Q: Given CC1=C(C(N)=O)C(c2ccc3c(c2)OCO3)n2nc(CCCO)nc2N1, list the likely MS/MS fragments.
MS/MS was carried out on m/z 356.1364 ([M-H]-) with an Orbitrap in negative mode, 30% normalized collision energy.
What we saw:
356.134 4
313.128 100
298.105 5
228.076 3
191.092 72
161.082 3
141.077 5
140.069 2
81.045 2
41.998 14
